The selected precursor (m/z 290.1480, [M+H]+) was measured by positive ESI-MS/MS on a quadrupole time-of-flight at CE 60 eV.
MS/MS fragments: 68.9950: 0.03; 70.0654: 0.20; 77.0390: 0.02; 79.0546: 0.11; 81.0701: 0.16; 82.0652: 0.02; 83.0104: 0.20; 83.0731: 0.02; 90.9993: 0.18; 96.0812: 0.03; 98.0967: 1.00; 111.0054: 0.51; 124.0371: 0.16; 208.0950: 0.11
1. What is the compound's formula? C13H18F3N3O
2. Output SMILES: C1CCN(C(=O)CC(F)(F)F)C(Cn2cc(C)cn2)C1
3. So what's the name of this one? 3,3,3-trifluoro-1-{2-[(4-methyl-1H-pyrazol-1-yl)methyl]piperidin-1-yl}propan-1-one
